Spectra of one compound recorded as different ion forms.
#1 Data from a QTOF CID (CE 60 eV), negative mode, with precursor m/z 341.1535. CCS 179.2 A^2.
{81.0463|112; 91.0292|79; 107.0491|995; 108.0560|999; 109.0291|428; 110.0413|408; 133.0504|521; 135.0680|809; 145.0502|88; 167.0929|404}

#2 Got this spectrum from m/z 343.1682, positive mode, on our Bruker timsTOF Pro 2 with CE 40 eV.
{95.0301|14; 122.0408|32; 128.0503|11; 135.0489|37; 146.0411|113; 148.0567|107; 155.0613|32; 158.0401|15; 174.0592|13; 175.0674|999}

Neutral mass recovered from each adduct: 342.1608 from 341.1535 as [M-H]-; 342.1609 from 343.1682 as [M+H]+.
Formula: C17H19FN6O
Fragments: from the [M+H]+ precursor, 175.0674 C10H8FN2+; 146.0411 C9H5FN+
Smiles: COC1CN(Cc2cnn(-c3ccc(F)cc3)c2)CC1c1c[nH]nn1
